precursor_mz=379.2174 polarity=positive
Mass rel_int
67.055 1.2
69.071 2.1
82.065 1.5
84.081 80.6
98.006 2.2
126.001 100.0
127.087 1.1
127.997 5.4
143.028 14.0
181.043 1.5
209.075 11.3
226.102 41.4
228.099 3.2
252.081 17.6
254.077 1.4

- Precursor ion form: [M+H]+
- Formulas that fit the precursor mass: C24H27FN2O (-1.6 ppm), C19H30N4O2S (+3.1 ppm), C19H27FN4O3 (+9.0 ppm); 48 CHNOPSFCl formulas within 10 ppm
- Empirical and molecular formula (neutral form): C19H30N4O2S
- Class-specific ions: 84.081 = tetrahydropyridinium (piperidine type)
- Give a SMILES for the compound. Cc1ncsc1C(=O)NC1CCN(C(=O)NC2CCCCCCC2)CC1
- MS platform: Bruker timsTOF Pro 2
- Which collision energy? 40 eV
- Collision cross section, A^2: 194.9
